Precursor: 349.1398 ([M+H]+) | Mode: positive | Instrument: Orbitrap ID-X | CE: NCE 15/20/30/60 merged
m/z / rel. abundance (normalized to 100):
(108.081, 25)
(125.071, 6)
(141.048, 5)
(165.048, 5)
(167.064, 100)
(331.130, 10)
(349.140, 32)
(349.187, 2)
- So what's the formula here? C18H24N2OS2
- Proposed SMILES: Cc1cc(C)nc(SCC[S+]([O-])c2ccc(C(C)(C)C)cc2)n1
